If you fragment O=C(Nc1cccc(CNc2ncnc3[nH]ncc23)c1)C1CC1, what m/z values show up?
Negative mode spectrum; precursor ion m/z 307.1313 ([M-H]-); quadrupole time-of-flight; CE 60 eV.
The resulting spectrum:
92.0261/9 106.0292/6 107.0365/17 132.0313/100[C5H2N5-] 133.0400/55
Collision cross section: 175.6
